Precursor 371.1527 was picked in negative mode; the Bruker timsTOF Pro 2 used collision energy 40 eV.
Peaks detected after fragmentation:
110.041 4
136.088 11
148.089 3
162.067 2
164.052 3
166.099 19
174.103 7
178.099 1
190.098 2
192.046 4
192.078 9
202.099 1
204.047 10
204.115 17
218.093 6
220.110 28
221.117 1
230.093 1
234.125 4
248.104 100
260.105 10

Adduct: [M-H]-
Formula: C19H21FN4O3
Smiles: c1(F)ccc(N2CC(C(=O)Nc3cc(C4CCOCC4)[nH]n3)CC2=O)cc1
